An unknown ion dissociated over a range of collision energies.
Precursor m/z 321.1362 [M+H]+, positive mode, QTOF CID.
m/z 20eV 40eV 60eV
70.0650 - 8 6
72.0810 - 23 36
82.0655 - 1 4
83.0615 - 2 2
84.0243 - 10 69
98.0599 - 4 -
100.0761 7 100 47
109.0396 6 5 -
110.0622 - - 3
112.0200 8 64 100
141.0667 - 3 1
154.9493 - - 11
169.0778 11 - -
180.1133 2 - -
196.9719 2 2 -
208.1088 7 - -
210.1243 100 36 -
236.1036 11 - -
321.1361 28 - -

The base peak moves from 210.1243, C10H16N3O2+, at the lowest energy to 112.0200, C5H3FNO+, at the highest.
Question: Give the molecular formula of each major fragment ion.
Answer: 236.1036 C11H14N3O3+, 210.1243 C10H16N3O2+, 169.0778 C8H10FN2O+, 112.0200 C5H3FNO+, 100.0761 C5H10NO+, 84.0243 C4H3FN+, 72.0810 C4H10N+
Question: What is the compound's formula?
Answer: C15H17FN4O3
Question: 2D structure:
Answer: CC1CN(C(=O)c2cc(F)c[nH]2)CC(c2nc(C3CC3)no2)O1
Question: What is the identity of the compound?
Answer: (2R,6R)-2-(3-cyclopropyl-1,2,4-oxadiazol-5-yl)-4-(4-fluoro-1H-pyrrole-2-carbonyl)-6-methylmorpholine
